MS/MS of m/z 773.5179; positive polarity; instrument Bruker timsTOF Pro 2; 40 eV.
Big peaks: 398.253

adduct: [2M+Na]+
formula: C20H33N5O2
precursor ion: C40H66N10NaO4+
